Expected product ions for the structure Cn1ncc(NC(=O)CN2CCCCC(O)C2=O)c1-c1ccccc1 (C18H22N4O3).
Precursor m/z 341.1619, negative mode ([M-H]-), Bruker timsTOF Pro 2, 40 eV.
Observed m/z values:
strong, over 30%: 157.0641,172.0870,184.0513,295.1555,313.1684
medium, 5 to 30%: 145.0763,229.1092,241.1083,296.1636
weak, up to 5%: 185.0591,285.1721
